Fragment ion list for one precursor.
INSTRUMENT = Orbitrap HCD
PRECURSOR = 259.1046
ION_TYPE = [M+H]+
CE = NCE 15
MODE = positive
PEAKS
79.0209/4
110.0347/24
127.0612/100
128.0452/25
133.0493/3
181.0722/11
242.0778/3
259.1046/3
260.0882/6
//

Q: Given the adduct [M+H]+, what is the neutral mass? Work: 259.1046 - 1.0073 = 258.0973 Da.
Exam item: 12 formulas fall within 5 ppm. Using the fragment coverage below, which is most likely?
C10H18N4S2 +0.1 ppm, 2%
C9H20ClFN2OS +1.7 ppm, 4%
C10H10N8O -1.7 ppm, 72%
C9H14N4O5 +3.5 ppm, 87%
C9H14N4O5 explains m/z 133.0493 as C5H9O4+, a fragment for which C10H10N8O has no subformula.
C9H14N4O5 (+3.5 ppm, RDBE 5) gives the best fit to the product ions.
Peak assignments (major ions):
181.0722 C7H9N4O2+, loss of C2H6O3
127.0612 C4H7N4O+, loss of an anhydropentose (C5H8O4)
110.0347 C4H4N3O+, loss of C5H11NO4
Substructures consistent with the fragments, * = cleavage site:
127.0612 *n1cnc(C(N)=O)c1N
NP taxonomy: Carbohydrates; Nucleosides
Compound: Acadesine. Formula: C9H14N4O5. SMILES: NC(=O)c1ncn(C2OC(CO)C(O)C2O)c1N.
Any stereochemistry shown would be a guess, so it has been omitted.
